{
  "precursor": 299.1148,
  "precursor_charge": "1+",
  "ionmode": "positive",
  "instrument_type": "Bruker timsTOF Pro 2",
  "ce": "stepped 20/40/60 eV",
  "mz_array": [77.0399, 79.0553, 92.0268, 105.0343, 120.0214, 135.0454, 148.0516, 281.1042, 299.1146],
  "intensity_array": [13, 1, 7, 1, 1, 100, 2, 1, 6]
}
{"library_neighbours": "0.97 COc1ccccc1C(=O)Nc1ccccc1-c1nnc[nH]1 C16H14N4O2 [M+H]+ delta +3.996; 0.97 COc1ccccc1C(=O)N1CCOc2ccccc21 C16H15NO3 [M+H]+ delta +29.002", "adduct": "[M+H]+", "candidate_formulas": "C15H14N4O3 (+3.1 ppm), C15H22O2S2 (+4.7 ppm), C8H19FN6OS2 (+9.9 ppm); 38 CHNOPSFCl formulas within 10 ppm", "formula": "C15H14N4O3", "fragments": "135.0454 C8H7O2+, 77.0399 C6H5+", "smiles": "COc1ccccc1C(=O)NCc1nc(-c2ccco2)n[nH]1"}
